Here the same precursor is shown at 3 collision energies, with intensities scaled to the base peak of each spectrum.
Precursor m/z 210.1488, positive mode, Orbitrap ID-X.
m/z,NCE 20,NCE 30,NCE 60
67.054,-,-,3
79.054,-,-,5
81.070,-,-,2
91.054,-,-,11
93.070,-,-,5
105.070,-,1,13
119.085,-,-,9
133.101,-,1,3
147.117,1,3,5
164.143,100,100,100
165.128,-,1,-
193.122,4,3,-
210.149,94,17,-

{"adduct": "[M+H]+", "fragments": "164.143 C11H18N+", "formula": "C12H19NO2", "smiles": "NC(C(=O)O)C12CC3CC(CC(C3)C1)C2"}
